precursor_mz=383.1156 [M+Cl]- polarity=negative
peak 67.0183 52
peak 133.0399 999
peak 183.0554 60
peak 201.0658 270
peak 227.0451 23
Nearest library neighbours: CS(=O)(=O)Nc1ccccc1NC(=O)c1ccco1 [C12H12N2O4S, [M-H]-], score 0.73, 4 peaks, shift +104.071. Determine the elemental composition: C21H20N2O3. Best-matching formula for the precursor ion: C21H20ClN2O3-. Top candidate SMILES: c1ccc(NC(=O)C(CC)c2ccccc2)c(NC(=O)c2ccco2)c1. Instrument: Orbitrap ID-X. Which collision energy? 60% (normalized).
